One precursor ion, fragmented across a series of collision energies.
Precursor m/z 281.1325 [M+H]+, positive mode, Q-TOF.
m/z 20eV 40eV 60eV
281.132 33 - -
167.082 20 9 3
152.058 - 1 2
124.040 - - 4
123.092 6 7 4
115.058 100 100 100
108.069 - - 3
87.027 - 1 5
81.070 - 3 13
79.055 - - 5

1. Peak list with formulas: 167.082 C8H11N2O2+, 115.058 C6H11S+, 81.070 C6H9+
2. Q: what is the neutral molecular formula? C14H20N2O2S
3. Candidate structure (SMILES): CN(C)c1cc(C(=O)OCC2CCSCC2)ccn1
4. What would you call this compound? (thian-4-yl)methyl 2-(dimethylamino)pyridine-4-carboxylate
